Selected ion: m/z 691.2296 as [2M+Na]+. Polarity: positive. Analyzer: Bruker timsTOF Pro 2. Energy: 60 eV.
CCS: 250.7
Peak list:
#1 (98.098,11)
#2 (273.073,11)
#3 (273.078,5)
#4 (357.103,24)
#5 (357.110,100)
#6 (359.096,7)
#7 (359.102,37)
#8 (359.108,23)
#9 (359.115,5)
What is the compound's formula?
C16H19ClN4O2
Present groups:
amide; aniline nitrogen; benzene ring; piperidine; aryl chloride
Can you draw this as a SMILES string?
Cc1noc(CNc2cc(Cl)ccc2C(=O)N2CCCCC2)n1
